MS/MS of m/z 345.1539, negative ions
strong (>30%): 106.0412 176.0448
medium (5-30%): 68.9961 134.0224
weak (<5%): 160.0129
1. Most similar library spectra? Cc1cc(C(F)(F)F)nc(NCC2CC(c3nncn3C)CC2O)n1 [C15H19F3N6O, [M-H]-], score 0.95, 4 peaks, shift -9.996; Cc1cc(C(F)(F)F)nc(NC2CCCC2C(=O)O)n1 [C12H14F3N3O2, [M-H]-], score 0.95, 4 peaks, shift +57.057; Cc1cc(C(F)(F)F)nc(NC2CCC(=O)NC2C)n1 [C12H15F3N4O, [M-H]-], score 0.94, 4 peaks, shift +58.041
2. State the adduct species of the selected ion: [M-H]-
3. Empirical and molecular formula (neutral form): C15H21F3N4O2
4. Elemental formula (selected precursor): C15H20F3N4O2-
5. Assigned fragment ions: 176.0448 C6H5F3N3-; 160.0129 C5HF3N3-; 106.0412 C5H4N3-; 68.9961 CF3-
6. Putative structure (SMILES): Cc1cc(C(F)(F)F)nc(NCC2(CO)COCC3CCCN32)n1
7. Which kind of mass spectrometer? Bruker timsTOF Pro 2
8. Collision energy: 60 eV
9. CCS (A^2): 181.1
